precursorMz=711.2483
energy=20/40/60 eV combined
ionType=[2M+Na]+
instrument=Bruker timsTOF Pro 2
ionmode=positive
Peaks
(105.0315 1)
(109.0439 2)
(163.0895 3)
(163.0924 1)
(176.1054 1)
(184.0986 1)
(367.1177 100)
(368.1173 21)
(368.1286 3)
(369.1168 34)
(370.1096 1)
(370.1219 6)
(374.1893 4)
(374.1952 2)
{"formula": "C19H21ClN2O2", "fragments": "367.1177 C19H21ClN2NaO2+", "smiles": "CC(C)C(NC(=O)c1ccccc1)C(=O)NCc1cccc(Cl)c1"}
